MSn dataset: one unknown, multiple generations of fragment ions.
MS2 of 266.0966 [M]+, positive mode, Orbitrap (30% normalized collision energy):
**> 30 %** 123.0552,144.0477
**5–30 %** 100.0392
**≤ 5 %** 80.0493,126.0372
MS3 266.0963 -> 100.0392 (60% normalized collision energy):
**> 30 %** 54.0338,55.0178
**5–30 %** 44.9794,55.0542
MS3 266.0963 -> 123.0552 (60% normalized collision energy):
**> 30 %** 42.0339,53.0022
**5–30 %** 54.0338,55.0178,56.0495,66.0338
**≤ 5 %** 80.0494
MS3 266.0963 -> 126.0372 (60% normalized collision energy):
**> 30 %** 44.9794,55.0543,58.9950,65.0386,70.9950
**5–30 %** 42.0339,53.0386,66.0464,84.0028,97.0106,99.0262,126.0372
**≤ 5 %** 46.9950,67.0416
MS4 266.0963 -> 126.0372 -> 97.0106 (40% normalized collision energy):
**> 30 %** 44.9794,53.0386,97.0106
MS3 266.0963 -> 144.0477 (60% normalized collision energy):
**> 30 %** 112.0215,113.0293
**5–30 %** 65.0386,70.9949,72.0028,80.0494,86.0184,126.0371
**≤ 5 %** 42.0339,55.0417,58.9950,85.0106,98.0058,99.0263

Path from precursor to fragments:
C12H16N3O2S+ -(C6H9NOS)-> C6H7N2O+
C12H16N3O2S+ -(C6H8N2O2)-> C6H8NS+ -(CH3N)-> C5H5S+
C12H16N3O2S+ -(C6H6N2O)-> C6H10NOS+
{"formula": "C12H16N3O2S+", "smiles": "Cc1ncc(C[n+]2csc(CCO)c2C)c(=O)[nH]1", "name": "Oxythiamine"}
